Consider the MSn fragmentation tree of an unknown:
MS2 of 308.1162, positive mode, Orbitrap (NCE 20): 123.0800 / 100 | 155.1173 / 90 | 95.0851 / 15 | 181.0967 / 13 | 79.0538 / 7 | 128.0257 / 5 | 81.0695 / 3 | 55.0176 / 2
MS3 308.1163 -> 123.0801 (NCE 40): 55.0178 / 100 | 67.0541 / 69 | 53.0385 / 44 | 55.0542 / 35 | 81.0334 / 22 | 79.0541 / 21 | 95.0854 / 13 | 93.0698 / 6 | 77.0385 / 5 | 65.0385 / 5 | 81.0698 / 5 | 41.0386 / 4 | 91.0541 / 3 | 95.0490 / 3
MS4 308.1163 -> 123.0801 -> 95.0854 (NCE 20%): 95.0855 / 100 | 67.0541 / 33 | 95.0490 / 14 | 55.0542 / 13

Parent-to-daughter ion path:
C15H19ClN3O2+ -(C7H8ClN3O)-> C8H11O+ -(CO)-> C7H11+
ADDUCT: [M+H]+
FORMULA: C15H18ClN3O2
SMILES: O=C(NNC(=O)C1C2CCCCC21)Nc1ccc(Cl)cc1
NAME: 2-(bicyclo[4.1.0]hept-7-ylcarbonyl)-N-(4-chlorophenyl)hydrazinecarboxamide
